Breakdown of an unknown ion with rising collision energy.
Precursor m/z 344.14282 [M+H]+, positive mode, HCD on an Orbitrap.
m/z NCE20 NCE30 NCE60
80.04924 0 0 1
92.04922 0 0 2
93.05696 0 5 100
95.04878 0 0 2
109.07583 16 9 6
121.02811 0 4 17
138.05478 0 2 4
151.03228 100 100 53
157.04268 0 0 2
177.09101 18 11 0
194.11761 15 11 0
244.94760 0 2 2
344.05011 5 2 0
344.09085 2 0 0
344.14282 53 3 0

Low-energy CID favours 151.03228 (C7H7N2S+), whereas high-energy CID favours 93.05696 (C6H7N+).
- Major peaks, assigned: 194.11761 C11H16NO2+, 177.09101 C11H13O2+, 151.03228 C7H7N2S+, 121.02811 C7H5O2+, 109.07583 C6H9N2+, 93.05696 C6H7N+
- State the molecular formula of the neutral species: C18H21N3O2S
- SMILES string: CC(C)COc1ccc(C(=O)NC(=S)NCc2cccnc2)cc1
- Name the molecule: N-(4-isobutoxybenzoyl)-N'-(3-pyridinylmethyl)thiourea
